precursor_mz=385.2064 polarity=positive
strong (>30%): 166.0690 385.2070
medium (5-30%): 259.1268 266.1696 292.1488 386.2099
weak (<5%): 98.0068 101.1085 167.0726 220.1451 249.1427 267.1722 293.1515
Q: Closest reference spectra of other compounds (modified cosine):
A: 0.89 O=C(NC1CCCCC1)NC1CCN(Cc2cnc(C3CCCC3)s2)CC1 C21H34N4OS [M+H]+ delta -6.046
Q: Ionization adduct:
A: [M+H]+
Q: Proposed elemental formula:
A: C21H28N4OS
Q: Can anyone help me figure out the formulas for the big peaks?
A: 292.1488 C15H22N3OS+, 266.1696 C14H24N3S+, 166.0690 C9H12NS+
Q: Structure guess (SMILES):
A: O=C(Nc1ccccc1)NC1CCN(Cc2cnc(C3CCCC3)s2)CC1
Q: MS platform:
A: Bruker timsTOF Pro 2
Q: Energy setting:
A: 20 eV
Q: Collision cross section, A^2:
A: 202.8
